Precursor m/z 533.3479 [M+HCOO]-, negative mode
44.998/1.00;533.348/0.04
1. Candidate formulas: C20H46F2N6O5 (-0.2 ppm), C30H48O5 (-1.0 ppm), C21H47F3N6OS (+2.6 ppm), C26H49F5S (+4.5 ppm); 26 CHNOPSFCl formulas within 5 ppm
2. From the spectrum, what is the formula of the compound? C30H48O5
3. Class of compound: Prenol lipids / Triterpenoids
4. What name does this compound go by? alisol F
5. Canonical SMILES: C1C2OC(C(O)C(C)(C)O)CC(C)C2=C2CC(O)C3C4(C)CCC(=O)C(C)(C)C4CCC3(C)C12C
6. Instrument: Orbitrap ID-X
7. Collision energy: merged NCE 20/30/60
